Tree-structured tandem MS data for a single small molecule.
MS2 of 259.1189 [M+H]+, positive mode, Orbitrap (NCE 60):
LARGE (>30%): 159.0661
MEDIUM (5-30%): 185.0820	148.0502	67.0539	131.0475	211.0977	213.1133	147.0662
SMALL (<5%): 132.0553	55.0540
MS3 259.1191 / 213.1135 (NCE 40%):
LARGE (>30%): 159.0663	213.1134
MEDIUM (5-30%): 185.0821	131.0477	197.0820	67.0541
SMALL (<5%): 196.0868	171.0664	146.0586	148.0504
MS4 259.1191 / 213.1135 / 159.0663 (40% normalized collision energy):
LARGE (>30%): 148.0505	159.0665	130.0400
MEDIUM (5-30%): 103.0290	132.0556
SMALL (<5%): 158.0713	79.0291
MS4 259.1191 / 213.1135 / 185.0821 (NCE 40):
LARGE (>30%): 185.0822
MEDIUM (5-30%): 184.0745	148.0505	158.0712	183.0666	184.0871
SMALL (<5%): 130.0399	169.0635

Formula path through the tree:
C13H15N4O2+, minus CH2O2 gives C12H13N4+, minus C4H6 gives C8H7N4+
C13H15N4O2+, minus CH2O2 gives C12H13N4+, minus C2H4 gives C10H9N4+
What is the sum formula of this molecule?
C13H14N4O2
Output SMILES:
O=C(O)C1CCN(c2ccc3nccnc3n2)CC1
